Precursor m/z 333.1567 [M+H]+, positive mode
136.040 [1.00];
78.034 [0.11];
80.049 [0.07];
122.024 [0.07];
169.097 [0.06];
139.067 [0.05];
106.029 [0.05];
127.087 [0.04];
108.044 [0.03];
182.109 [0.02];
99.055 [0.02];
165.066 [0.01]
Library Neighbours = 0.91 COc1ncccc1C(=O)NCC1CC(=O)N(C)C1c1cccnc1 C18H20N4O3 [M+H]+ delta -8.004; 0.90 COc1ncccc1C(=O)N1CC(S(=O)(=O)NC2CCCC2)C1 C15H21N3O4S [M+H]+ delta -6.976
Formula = C16H20N4O4
Smiles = COc1ncccc1C(=O)N1CCOC(c2nnc(C(C)C)o2)C1
Instrument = Bruker timsTOF Pro 2
Collision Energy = 40 eV
Ccs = 175.9
